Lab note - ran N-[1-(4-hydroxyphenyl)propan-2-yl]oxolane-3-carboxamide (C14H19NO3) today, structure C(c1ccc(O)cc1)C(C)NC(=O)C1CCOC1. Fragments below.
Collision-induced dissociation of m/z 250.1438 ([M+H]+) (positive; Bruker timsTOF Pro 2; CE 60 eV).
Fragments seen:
77.0396 50
79.0552 10
91.0550 7
107.0497 100
115.0550 4
120.0568 4
